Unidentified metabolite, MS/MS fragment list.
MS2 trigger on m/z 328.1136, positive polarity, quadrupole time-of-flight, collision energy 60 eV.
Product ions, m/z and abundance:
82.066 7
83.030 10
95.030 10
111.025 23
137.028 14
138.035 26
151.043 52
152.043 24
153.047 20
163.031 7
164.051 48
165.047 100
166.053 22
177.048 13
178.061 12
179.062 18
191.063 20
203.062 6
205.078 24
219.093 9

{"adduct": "[M+H]+", "formula": "C14H18FN3O3S", "rdbe": "7", "smiles": "CS(=O)(=O)NCC1CCN(c2nc3cc(F)ccc3o2)CC1"}
